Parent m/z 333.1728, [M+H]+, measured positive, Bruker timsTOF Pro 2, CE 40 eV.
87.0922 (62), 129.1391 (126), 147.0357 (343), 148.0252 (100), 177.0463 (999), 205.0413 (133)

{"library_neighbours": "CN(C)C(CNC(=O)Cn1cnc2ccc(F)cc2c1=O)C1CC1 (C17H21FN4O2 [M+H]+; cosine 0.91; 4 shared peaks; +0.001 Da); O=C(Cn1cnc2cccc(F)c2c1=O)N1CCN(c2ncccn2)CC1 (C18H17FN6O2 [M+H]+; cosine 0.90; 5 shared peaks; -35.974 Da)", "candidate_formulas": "C18H25N2O2P (+0.5 ppm), C17H21FN4O2 (+2.0 ppm), C12H21F5N4O (+5.9 ppm); 40 CHNOPSFCl formulas within 10 ppm", "formula": "C17H21FN4O2", "precursor_ion": "C17H22FN4O2+", "smiles": "CC(C)N1CCN(C(=O)Cn2cnc3ccc(F)cc3c2=O)CC1", "name": "6-fluoro-3-{2-oxo-2-[4-(propan-2-yl)piperazin-1-yl]ethyl}-3,4-dihydroquinazolin-4-one"}
